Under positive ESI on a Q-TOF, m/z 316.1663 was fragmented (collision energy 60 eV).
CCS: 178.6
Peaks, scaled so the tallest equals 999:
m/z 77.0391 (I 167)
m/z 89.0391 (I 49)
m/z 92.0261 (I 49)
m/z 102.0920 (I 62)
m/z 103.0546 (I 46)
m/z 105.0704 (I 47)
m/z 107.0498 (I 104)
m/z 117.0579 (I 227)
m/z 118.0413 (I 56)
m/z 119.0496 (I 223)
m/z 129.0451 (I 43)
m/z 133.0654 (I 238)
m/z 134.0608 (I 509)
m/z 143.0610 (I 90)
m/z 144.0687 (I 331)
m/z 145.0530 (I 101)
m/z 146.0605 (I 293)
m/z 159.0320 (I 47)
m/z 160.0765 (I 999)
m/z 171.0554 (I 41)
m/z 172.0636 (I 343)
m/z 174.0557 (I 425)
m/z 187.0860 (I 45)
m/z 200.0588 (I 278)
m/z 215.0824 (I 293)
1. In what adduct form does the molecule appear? [M+H]+
2. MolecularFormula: C17H21N3O3
3. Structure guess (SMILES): COc1cccc(-c2nc(C(=O)N3CCC(CO)C3)c(C)[nH]2)c1
4. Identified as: {1-[2-(3-methoxyphenyl)-5-methyl-1H-imidazole-4-carbonyl]pyrrolidin-3-yl}methanol
